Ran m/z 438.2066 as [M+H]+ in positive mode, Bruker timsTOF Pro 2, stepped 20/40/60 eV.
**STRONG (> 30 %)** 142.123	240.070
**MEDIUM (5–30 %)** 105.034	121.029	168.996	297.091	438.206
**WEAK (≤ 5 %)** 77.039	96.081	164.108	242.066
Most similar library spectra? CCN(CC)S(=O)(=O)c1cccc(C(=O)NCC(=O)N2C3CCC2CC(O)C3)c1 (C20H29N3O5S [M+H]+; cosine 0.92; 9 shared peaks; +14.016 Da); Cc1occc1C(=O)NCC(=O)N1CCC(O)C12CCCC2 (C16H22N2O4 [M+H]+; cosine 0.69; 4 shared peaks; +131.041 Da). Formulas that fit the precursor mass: C21H31N3O5S (+2.0 ppm), C19H28ClF4N5 (+5.5 ppm), C13H34Cl2FN9S (-5.9 ppm), C15H28FN7O7 (-9.4 ppm), C23H32FNO4S (-9.8 ppm); 138 CHNOPSFCl formulas within 10 ppm. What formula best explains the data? C21H31N3O5S. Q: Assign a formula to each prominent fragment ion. 240.070 C11H14NO3S+; 142.123 C8H16NO+; 105.034 C7H5O+. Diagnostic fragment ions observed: 105.034 = benzoyl; 77.039 = phenyl. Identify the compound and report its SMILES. CCN(CC)S(=O)(=O)c1cccc(C(=O)NCC(=O)N2CCCC3COCCC32)c1. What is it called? 3-(diethylsulfamoyl)-N-(2-{octahydro-1H-pyrano[4,3-b]pyridin-1-yl}-2-oxoethyl)benzamide.
